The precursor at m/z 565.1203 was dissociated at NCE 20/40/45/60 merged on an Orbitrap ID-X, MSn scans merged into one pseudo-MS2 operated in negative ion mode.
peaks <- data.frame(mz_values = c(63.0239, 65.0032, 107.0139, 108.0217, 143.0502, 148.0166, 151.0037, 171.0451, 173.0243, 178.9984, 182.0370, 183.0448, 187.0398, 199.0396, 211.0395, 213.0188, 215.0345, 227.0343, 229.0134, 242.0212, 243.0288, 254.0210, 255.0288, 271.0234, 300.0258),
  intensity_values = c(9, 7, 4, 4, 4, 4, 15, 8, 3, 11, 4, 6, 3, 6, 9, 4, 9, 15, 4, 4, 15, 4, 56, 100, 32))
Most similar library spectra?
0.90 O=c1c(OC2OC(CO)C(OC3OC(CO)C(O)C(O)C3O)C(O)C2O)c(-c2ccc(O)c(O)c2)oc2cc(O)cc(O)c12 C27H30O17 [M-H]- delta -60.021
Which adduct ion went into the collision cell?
[M-H]-
What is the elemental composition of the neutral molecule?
C25H26O15
Class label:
Phenylpropanoids and polyketides > Flavonoids > Flavonoid glycosides
Biosynthetic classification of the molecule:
Shikimates and Phenylpropanoids / Flavonoids
Report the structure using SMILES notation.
O=c1c(OC2OC(CO)C(O)C2OC2OCC(O)C(O)C2O)c(-c2ccc(O)c(O)c2)oc2cc(O)cc(O)c12
Compound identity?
Quercetin 3-xylosyl-(1->2)-alpha-L-arabinofuranoside
Known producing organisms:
Persoonia gunnii, Cenarrhenes nitida, Bellendena montana, Andromeda polifolia
